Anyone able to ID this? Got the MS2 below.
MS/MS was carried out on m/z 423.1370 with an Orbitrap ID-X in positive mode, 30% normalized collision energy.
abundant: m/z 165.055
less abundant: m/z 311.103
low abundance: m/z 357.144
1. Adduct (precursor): [M+H]+
2. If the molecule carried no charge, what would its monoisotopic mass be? 422.1300
3. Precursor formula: C23H23N2O4S+
4. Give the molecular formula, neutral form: C23H22N2O4S
5. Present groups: amide, methoxy, benzene ring, thiophene
6. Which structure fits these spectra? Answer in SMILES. c1cc2c(cc1NC(=O)c1cccc(OC)c1OC)N(C(=O)c1cccs1)CCC2
